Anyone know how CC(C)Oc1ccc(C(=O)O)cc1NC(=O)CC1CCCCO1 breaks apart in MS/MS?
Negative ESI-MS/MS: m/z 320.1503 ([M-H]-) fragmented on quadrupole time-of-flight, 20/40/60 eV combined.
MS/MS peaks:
LARGE: 107.0380, 276.1610, 320.1509 | MEDIUM: 134.0246, 175.0641, 233.1062, 278.1042 | SMALL: 152.0356, 260.0928, 277.0965
Ion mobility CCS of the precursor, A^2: 184.7
